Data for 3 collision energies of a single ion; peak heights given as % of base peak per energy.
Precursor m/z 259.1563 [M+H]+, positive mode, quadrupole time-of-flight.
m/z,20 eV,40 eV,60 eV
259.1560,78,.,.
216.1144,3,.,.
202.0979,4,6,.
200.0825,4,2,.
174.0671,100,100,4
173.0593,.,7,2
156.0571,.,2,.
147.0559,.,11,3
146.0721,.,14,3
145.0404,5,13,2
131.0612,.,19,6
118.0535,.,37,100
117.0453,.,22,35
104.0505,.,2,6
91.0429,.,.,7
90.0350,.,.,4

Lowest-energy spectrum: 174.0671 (C9H8N3O+) on top. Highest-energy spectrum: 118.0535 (C7H6N2+) on top.
fragments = 174.0671 C9H8N3O+, 147.0559 C8H7N2O+, 146.0721 C8H8N3+, 145.0404 C8H5N2O+, 118.0535 C7H6N2+, 117.0453 C7H5N2+
formula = C14H18N4O
smiles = CN(C)CC1CN(C(=O)c2cnc3cc[nH]c3c2)C1
name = dimethyl[(1-{1H-pyrrolo[3,2-b]pyridine-6-carbonyl}azetidin-3-yl)methyl]amine
